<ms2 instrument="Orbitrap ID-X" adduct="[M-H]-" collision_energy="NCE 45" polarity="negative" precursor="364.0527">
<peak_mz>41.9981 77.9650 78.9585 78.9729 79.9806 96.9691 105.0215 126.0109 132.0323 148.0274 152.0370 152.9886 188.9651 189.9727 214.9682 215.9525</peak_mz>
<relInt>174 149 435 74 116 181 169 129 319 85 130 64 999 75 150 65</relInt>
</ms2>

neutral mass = 365.0601
fragments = 214.9682 C7H4ClN2O2S-; 126.0109 C6H5ClN-; 79.9806 H2NO2S-; 77.9650 NO2S-; 41.9981 CNO-
formula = C16H16ClN3O3S
rdbe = 10
groups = amide; aniline nitrogen; sulfonamide; benzene ring; aryl chloride
name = Indapamide
smiles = CC1Cc2ccccc2N1NC(=O)c1ccc(Cl)c(S(N)(=O)=O)c1
